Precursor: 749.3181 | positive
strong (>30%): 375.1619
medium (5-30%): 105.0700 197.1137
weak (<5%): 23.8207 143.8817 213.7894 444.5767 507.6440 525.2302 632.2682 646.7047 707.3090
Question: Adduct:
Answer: [2M+H]+
Question: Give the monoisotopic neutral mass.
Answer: 374.1543
Question: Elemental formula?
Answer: C22H19FN4O
Question: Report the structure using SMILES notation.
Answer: Cc1ccccc1CN(Cc1cccnc1)C(=O)c1cc(F)cc2[nH]cnc12
Question: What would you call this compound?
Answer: 6-fluoro-N-[(2-methylphenyl)methyl]-N-[(pyridin-3-yl)methyl]-1H-1,3-benzodiazole-4-carboxamide
Question: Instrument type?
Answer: Bruker timsTOF Pro 2
Question: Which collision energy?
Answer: stepped 20/40/60 eV
